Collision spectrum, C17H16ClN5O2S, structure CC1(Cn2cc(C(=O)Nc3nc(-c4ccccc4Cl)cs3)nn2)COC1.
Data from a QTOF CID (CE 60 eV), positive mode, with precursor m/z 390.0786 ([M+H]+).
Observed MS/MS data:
abundant: 134.019 / 223.010 / 236.989
less abundant: 94.065 / 133.011 / 159.015 / 167.980 / 168.988
